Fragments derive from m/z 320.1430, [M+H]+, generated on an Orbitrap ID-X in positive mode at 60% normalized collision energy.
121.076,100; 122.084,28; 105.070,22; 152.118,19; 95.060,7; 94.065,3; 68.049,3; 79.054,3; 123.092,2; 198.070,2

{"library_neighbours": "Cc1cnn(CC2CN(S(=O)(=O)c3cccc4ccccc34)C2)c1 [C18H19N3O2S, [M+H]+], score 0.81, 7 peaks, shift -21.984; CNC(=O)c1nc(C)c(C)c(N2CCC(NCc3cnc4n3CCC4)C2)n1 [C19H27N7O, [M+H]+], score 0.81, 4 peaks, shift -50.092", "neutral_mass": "319.1354", "formula": "C16H21N3O2S", "fragments": "122.084 C7H10N2+; 121.076 C7H9N2+; 105.070 C8H9+", "smiles": "c1ccccc1CCS(=O)(=O)N1CC(Cn2cc(C)cn2)C1"}
